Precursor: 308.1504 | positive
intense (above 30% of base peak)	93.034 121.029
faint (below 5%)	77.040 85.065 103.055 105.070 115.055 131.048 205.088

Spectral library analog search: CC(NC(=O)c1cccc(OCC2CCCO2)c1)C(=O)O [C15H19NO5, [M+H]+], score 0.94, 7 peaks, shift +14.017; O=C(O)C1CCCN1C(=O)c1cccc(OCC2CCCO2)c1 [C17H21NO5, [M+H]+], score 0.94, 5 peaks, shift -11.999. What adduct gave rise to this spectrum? [M+H]+. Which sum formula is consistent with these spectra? C16H21NO5. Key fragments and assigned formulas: 121.029 C7H5O2+, 93.034 C6H5O+, 85.065 C5H9O+. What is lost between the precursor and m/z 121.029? C9H17NO3. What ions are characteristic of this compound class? 77.040 = phenyl. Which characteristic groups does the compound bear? carboxylic acid, amide, benzene ring. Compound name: 3-(N-methyl-1-{3-[(oxolan-2-yl)methoxy]phenyl}formamido)propanoic acid. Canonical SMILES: CN(CCC(=O)O)C(=O)c1cccc(OCC2CCCO2)c1. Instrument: Bruker timsTOF Pro 2. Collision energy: 60 eV. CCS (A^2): 172.9.
